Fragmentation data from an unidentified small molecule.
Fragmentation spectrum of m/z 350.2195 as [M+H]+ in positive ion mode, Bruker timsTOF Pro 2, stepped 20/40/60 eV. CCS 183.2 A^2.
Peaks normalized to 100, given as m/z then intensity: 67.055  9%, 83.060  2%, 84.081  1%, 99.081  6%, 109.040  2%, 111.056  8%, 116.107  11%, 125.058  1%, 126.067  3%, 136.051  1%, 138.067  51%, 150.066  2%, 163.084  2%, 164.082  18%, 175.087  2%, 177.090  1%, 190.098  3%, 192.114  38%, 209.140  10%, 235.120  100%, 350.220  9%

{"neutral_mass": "349.2114", "precursor_ion": "C17H28N5O3+", "fragments": "235.120 C11H15N4O2+; 192.114 C10H14N3O+; 138.067 C6H8N3O+", "formula": "C17H27N5O3", "rdbe": "7", "groups": "methoxy; aniline nitrogen; urea; piperidine", "smiles": "COCC(NC(=O)NC1CCN(c2nccn(C)c2=O)CC1)C1CC1", "name": "3-(1-cyclopropyl-2-methoxyethyl)-1-[1-(4-methyl-3-oxo-3,4-dihydropyrazin-2-yl)piperidin-4-yl]urea"}
